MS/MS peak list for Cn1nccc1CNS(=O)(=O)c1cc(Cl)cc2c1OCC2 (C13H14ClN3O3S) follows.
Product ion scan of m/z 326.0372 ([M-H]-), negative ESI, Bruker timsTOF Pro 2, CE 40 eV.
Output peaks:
Masse 64.9694 Int. 10 HO2S-;
Masse 81.0449 Int. 10 C4H5N2-;
Masse 124.0084 Int. 20;
Masse 141.0102 Int. 11;
Masse 153.0111 Int. 100 C8H6ClO-;
Masse 172.0185 Int. 3 C5H6N3O2S-;
Masse 174.0367 Int. 5;
Masse 187.9702 Int. 53;
Masse 216.9731 Int. 19 C8H6ClO3S-;
Masse 326.0385 Int. 9 C13H13ClN3O3S-
CCS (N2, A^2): 179.7
